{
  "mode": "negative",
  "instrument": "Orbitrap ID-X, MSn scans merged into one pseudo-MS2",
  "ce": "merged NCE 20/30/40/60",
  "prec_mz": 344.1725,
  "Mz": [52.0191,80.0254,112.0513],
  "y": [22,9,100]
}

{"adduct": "[M-H]-", "formula": "C17H23N5O3", "smiles": "CCOc1ccccc1NC(=O)N1CCC(n2cc(COC)nn2)C1"}
